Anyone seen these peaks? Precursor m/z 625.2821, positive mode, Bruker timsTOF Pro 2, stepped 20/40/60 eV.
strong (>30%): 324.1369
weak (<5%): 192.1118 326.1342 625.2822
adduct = [2M+Na]+
formula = C13H23N3O3S
smiles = C1CCC(N2CCNC2=O)CN1S(=O)(=O)C1CC(C)C1
